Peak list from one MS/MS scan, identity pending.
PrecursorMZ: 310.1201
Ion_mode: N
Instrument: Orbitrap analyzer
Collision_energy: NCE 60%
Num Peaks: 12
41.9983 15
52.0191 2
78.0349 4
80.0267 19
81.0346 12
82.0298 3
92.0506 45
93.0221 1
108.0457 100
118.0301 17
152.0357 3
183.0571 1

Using [M-H]-, the arithmetic 310.1201 + 1.0073 gives 311.1274 Da for M.
The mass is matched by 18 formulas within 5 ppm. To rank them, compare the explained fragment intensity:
C17H17N3O3 +1.2 ppm, 100%
C10H17N9OS -1.0 ppm, 99%
C14H18FN3O4 -2.4 ppm, 99%
C17H17N3O3 explains m/z 183.0571 as C11H7N2O-, a fragment for which C10H17N9OS has no subformula.
We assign C17H17N3O3, which fits the MS/MS peaks best (+1.2 ppm; RDBE = 11).
Main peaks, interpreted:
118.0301 C7H4NO-, loss of C10H12N2O2
108.0457 C6H6NO-, loss of C11H10N2O2
92.0506 C6H6N-, loss of C11H10N2O3
82.0298 C4H4NO-, loss of C13H12N2O2
78.0349 C5H4N-, loss of C12H12N2O3
41.9983 CNO-, loss of C16H16N2O2; cyanate
Parts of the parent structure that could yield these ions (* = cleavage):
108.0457 *c1cccc(=O)n1C
92.0506 *Nc1ccc(*)cc1
82.0298 *C(=O)NC1CC1
Verdict: Cn1c(C(=O)Nc2ccc(C(=O)NC3CC3)cc2)cccc1=O (formula C17H17N3O3).
